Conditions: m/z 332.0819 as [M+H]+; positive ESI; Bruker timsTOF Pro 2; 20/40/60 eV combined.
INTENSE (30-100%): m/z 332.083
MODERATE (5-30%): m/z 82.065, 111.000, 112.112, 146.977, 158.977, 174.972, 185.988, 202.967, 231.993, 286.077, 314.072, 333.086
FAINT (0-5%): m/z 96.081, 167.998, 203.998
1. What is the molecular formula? C15H19Cl2NO3
2. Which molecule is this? 2-(2,3-dichlorophenyl)-2-(4-ethyl-4-hydroxypiperidin-1-yl)acetic acid
3. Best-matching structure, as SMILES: CCC1(O)CCN(C(C(=O)O)c2cccc(Cl)c2Cl)CC1
